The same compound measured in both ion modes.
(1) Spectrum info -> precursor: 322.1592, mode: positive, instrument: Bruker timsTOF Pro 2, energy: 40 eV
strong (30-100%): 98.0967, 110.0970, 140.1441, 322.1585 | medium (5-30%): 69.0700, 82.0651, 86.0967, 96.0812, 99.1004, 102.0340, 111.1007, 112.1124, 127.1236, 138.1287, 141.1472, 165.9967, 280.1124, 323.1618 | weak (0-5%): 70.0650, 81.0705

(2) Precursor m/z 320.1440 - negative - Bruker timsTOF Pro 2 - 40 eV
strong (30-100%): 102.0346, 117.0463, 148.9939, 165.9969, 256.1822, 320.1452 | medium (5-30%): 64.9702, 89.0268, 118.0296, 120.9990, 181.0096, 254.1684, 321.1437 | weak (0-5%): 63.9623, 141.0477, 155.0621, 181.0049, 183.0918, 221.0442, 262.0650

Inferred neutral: 321.1519 from 322.1592 as [M+H]+; 321.1513 from 320.1440 as [M-H]-
FORMULA	C16H23N3O2S
FRAGMENTS	from the [M-H]- precursor, 165.9969 C7H4NO2S-; 148.9939 C7H3NOS-; 120.9990 C6H3NS-; 102.0346 C7H4N-; 64.9702 HO2S-
SMILES	CCCN1CCC(CNS(=O)(=O)c2cccc(C#N)c2)CC1
